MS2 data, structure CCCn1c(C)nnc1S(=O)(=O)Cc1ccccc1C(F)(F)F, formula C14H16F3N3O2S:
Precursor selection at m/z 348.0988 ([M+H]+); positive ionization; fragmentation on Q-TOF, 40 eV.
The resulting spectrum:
MZ	height	Ion
109.0456	6
134.0408	5
159.0425	100	C8H6F3+
161.0518	5
202.0782	21
222.0849	23
242.0908	6
